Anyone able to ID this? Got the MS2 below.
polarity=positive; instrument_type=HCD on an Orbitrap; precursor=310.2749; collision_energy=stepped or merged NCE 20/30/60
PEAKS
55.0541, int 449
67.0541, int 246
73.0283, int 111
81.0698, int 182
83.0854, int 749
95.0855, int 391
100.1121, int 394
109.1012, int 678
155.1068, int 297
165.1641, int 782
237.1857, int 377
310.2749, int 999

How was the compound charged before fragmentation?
[M+H]+
Monoisotopic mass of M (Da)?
309.2668
Report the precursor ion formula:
C19H36NO2+
Which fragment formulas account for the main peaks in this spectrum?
237.1857 C15H25O2+, 165.1641 C12H21+, 155.1068 C9H15O2+, 109.1012 C8H13+, 100.1121 C6H14N+, 95.0855 C7H11+, 83.0854 C6H11+, 55.0541 C4H7+
m/z 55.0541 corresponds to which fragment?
C4H7+
Observed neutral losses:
C4H11N (diethylamine) to 237.1857
Q: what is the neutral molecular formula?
C19H35NO2
Q: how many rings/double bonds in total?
3
So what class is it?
Organic acids and derivatives > Carboxylic acids and derivatives > Carboxylic acid derivatives
Can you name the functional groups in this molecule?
ester; tertiary amine
Q: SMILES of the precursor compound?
CCN(CC)CCOC(=O)C1(C2CCCCC2)CCCCC1
Substance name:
dicyclomine
